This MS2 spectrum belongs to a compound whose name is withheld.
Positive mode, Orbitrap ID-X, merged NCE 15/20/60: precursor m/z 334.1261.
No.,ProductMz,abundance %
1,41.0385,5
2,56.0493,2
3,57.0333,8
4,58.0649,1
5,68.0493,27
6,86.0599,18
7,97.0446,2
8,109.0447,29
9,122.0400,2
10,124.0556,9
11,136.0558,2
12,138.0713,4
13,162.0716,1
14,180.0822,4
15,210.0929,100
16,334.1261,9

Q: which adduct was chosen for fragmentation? [M+H]+. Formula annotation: C18H17F2NO3. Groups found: alcohol, tertiary amine, benzene ring, aryl fluoride. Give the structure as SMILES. OCC12COC(c3ccc(F)cc3)N1C(c1ccc(F)cc1)OC2.
